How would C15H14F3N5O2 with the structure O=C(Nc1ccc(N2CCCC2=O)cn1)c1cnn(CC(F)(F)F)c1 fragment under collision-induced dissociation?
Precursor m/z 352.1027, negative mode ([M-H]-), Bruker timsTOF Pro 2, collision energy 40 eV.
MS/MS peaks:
Ion m/z, rel. int.
176.083, 97.9
149.033, 65.4
148.000, 2.4
129.027, 64.5
127.996, 19.9
109.021, 100.0
107.052, 2.4
89.014, 9.7
82.010, 9.2
68.999, 2.9
68.995, 9.2
